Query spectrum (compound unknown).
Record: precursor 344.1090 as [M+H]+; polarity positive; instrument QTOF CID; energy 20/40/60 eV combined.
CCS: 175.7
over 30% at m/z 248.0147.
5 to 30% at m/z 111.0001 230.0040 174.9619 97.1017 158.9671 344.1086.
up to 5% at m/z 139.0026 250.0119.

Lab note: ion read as [M+H]+, so M = 344.1090 - 1.0073 = 343.1017 Da.
Mass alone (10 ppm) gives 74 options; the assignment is C16H22ClNO3S, error +2.4 ppm, RDBE 6.
Key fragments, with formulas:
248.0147 C9H11ClNO3S+, loss of C7H12
230.0040 C9H9ClNO2S+, loss of C7H14O
174.9619 C6H4ClO2S+, loss of C10H19NO
158.9671 C6H4ClOS+, loss of C10H19NO2
111.0001 C6H4Cl+, loss of C10H19NO3S
97.1017 C7H13+, loss of C9H10ClNO3S
Assigned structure CC1CCCCC1N(C)C(=O)CS(=O)(=O)c1ccccc1Cl; molecular formula C16H22ClNO3S.
